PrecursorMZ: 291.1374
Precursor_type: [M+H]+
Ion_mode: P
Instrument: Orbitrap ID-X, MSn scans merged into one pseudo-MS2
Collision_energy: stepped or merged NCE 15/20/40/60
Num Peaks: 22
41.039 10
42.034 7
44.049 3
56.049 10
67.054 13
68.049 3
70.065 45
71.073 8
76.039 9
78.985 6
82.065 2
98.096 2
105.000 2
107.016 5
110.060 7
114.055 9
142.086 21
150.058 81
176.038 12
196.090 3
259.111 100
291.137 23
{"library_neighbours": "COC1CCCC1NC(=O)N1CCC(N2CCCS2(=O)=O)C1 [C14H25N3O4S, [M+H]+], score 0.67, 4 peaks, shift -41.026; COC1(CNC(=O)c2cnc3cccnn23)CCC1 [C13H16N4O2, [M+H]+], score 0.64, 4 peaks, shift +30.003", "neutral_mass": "290.1300", "formula": "C12H22N2O4S", "fragments": "259.111 C11H19N2O3S+; 150.058 C5H12NO2S+; 142.086 C7H12NO2+; 70.065 C4H8N+; 67.054 C5H7+", "groups": "sulfone, methoxy, urea", "smiles": "C1CN(C(=O)NCC2(OC)CCC2)C(C)CS1(=O)=O"}
